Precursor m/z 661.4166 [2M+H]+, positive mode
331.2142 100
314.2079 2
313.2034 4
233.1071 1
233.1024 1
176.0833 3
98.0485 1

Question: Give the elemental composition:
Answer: C18H26N4O2
Question: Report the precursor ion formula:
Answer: C36H53N8O4+
Question: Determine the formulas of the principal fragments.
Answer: 331.2142 C18H27N4O2+, 313.2034 C18H25N4O+
Question: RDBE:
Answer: 8
Question: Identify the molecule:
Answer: 4-[2-(2-propylpiperidine-1-carbonyl)pyridin-4-yl]piperazin-2-one
Question: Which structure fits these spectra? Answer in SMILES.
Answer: C1(=O)CN(c2ccnc(C(=O)N3CCCCC3CCC)c2)CCN1
Question: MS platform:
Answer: Bruker timsTOF Pro 2
Question: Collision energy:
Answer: 60 eV
Question: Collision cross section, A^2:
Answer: 255.6
